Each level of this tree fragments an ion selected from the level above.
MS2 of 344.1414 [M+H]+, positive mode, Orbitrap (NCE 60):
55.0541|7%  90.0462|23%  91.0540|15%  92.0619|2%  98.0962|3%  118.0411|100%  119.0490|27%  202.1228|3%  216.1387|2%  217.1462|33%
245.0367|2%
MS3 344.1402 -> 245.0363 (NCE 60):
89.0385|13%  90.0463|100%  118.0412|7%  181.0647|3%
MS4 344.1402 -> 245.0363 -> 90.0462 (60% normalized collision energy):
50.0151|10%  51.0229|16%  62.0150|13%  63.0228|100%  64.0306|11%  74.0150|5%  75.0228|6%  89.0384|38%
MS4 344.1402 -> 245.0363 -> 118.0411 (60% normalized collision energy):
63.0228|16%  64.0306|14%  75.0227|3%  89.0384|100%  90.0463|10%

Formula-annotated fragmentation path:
C20H23ClNO2+ -(C6H13N)-> C14H10ClO2+ -(C7H4ClO2)-> C7H6+
C20H23ClNO2+ -(C6H13N)-> C14H10ClO2+ -(C6H4ClO)-> C8H6O+
Question: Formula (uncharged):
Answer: C20H22ClNO2
Question: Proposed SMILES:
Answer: c1(Cl)ccccc1OCc1cccc(C(=O)N2CCCCC2C)c1
